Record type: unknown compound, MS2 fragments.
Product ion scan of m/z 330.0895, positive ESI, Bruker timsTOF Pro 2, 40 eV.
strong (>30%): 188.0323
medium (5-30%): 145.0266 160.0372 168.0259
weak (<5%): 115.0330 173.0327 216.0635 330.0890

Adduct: [M+H]+. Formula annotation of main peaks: 188.0323 C8H5F3NO+, 168.0259 C8H4F2NO+, 160.0372 C7H5F3N+, 145.0266 C7H4F3+. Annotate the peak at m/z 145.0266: C7H4F3+. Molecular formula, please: C14H14F3N3OS. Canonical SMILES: CCc1nnsc1C(=O)N(CC)c1ccc(C(F)(F)F)cc1.
